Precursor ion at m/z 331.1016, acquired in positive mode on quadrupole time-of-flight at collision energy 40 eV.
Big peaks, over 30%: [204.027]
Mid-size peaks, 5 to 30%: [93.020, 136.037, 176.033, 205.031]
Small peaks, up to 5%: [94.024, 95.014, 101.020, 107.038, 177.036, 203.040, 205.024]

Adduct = [M+H]+
Candidate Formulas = C15H17ClF2N2O2 (-1.0 ppm), C13H13F3N4O3 (+1.1 ppm), C12H20F2O6S (-1.6 ppm), C16H12F2N4O2 (+4.5 ppm), C10H22N2O6S2 (+7.3 ppm); 77 CHNOPSFCl formulas within 10 ppm
Formula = C13H13F3N4O3
Fragments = 204.027 C8H5F3NO2+, 176.033 C7H5F3NO+
Smiles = Cc1noc(C(C)NC(=O)c2ccc(OCC(F)(F)F)nc2)n1
Name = N-[1-(3-methyl-1,2,4-oxadiazol-5-yl)ethyl]-6-(2,2,2-trifluoroethoxy)pyridine-3-carboxamide
